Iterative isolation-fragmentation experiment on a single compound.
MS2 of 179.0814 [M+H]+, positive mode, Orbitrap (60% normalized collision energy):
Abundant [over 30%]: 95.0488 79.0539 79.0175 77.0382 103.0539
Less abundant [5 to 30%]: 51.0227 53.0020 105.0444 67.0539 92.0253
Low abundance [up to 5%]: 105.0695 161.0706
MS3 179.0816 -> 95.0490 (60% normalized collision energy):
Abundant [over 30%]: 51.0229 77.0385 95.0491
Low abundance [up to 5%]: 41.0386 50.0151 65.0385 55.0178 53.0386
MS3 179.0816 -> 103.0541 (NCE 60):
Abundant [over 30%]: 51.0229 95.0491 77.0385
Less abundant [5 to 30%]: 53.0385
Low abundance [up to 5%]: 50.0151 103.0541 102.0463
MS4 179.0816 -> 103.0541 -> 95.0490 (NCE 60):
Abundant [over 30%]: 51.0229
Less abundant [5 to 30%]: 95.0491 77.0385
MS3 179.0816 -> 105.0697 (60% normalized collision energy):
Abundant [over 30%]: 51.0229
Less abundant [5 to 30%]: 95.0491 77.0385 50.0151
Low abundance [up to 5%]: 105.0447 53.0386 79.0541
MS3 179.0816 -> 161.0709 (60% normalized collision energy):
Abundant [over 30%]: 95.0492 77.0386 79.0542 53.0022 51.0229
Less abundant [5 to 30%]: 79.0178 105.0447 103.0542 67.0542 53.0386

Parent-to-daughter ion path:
C9H11N2O2+ -(H2O)-> C9H9N2O+
Molecular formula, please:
C9H10N2O2
Structure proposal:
O=C(O)c1cc2n(n1)CC1(CC1)C2
